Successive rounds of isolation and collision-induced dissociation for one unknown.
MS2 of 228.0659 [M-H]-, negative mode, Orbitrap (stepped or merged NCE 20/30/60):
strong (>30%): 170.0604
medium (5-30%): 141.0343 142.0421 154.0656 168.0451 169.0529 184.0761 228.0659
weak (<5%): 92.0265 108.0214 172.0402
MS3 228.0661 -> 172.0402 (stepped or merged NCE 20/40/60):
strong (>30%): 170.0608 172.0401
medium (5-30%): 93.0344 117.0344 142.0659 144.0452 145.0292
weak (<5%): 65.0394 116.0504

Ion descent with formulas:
C13H10NO3- -(C3H4O)-> C10H6NO2-
Empirical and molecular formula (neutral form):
C13H11NO3
Structure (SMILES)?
COc1ccc(-c2cncc(C(=O)O)c2)cc1
